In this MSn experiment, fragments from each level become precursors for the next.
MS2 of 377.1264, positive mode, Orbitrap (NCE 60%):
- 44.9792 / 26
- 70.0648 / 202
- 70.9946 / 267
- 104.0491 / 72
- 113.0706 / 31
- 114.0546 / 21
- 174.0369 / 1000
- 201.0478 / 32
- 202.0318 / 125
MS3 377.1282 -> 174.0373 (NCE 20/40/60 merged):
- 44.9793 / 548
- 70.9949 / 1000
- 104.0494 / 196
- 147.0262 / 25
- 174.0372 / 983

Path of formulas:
C17H21N4O4S+ -(C7H13N3O4)-> C10H8NS+
- which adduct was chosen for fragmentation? [M+H]+
- Assigned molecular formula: C17H20N4O4S
- Compound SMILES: NC(=O)NCCCC(NC(=O)Cc1csc(-c2ccccc2)n1)C(=O)O
